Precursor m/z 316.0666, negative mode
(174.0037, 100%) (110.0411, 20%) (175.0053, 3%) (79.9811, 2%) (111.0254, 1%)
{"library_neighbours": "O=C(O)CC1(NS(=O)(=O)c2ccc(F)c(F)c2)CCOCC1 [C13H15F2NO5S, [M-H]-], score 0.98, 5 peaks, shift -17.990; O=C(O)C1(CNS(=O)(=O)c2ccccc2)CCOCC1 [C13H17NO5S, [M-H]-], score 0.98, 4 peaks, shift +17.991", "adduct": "[M-H]-", "formula": "C13H16FNO5S", "precursor_ion": "C13H15FNO5S-", "fragments": "174.0037 C6H5FNO2S-", "smiles": "O=C(O)C1(CNS(=O)(=O)c2ccc(F)cc2)CCOCC1", "instrument": "Bruker timsTOF Pro 2", "collision_energy": "40 eV", "ccs": "166.0"}
